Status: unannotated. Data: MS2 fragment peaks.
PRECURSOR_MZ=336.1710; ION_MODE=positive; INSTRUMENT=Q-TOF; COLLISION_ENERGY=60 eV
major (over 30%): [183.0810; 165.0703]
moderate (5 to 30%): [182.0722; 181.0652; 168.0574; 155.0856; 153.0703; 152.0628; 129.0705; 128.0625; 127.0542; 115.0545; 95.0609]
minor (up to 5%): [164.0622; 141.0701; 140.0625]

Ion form [M+H]+; neutral M computed as 336.1710 - 1.0073 = 335.1637.
Q: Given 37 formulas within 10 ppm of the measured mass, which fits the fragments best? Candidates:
C20H21N3O2 +1.0 ppm, 100%
C10H19F2N9O2 +2.2 ppm, 91%
C13H18FN9O +5.6 ppm, 100%
Tied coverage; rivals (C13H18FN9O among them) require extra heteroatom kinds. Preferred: C20H21N3O2, +1.0 ppm, RDBE 12.
Proposed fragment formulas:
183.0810 C13H11O+, loss of C7H11N3O
181.0652 C13H9O+, loss of C7H13N3O
165.0703 C13H9+, loss of C7H13N3O2
164.0622 C13H8+, loss of C7H14N3O2
155.0856 C12H11+, loss of C8H11N3O2
153.0703 C12H9+, loss of C8H13N3O2
152.0628 C12H8+, loss of C8H14N3O2
141.0701 C11H9+, loss of C9H13N3O2
95.0609 C5H7N2+, loss of C15H15NO2
Annotated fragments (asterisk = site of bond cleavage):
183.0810 *Cc1ccc(-c2ccc(O)cc2)cc1
181.0652 *Cc1ccc(-c2ccc(O)cc2)cc1
165.0703 *Cc1ccc(-c2ccc(*)cc2)cc1
164.0622 *Cc1ccc(-c2ccc(*)cc2)cc1
Confirmed: Cn1cc(CCC(=O)NCc2ccc(-c3ccc(O)cc3)cc2)cn1 (C20H21N3O2).
